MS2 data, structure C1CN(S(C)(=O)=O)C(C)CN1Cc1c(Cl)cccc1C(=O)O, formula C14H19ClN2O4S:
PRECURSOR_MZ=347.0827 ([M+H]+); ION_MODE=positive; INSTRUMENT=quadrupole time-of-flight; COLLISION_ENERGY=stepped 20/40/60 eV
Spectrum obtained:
77.039=9 "C6H5+" | 85.077=3 | 89.039=5 "C7H5+" | 113.016=4 "C6H6Cl+" | 125.015=3 "C7H6Cl+" | 166.990=3 "C8H4ClO2+" | 169.005=80 "C8H6ClO2+" | 179.085=3 "C6H15N2O2S+" | 182.037=6 "C9H9ClNO+" | 184.016=2 "C8H7ClNO2+" | 194.037=4 "C10H9ClNO+" | 208.052=2 "C11H11ClNO+" | 212.048=50 "C10H11ClNO2+" | 269.105=5 "C13H18ClN2O2+" | 329.073=8 "C14H18ClN2O3S+" | 347.083=100 "C14H20ClN2O4S+"
CCS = 172.9
